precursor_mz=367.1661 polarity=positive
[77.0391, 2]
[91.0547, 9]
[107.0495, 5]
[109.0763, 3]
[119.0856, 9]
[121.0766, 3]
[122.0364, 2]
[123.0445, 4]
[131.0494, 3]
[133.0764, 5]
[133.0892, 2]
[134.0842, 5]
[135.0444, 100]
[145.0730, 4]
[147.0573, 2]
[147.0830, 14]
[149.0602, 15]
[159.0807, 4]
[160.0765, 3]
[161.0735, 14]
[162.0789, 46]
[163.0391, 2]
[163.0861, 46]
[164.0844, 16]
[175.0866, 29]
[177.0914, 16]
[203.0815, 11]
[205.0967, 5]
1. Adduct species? [M+H]+
2. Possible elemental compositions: C11H26ClF3N6S (+2.2 ppm), C21H22N2O4 (+2.4 ppm), C17H26F3O3P (+4.5 ppm), C21H23ClN4 (-6.3 ppm); 77 CHNOPSFCl formulas within 10 ppm
3. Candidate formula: C21H22N2O4
4. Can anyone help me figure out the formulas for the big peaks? 203.0815 C11H11N2O2+; 177.0914 C11H13O2+; 175.0866 C10H11N2O+; 164.0844 C10H12O2+; 163.0861 C9H11N2O+; 162.0789 C9H10N2O+; 149.0602 C9H9O2+; 135.0444 C8H7O2+
5. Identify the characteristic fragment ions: 91.0547 = benzyl/tropylium
6. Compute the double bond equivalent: 12
7. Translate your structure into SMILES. CC1(C)Cc2cccc(OCC(=O)Nc3ccc4c(c3)NC(=O)CC4)c2O1
8. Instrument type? Bruker timsTOF Pro 2
9. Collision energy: 40 eV
10. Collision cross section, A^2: 195.2
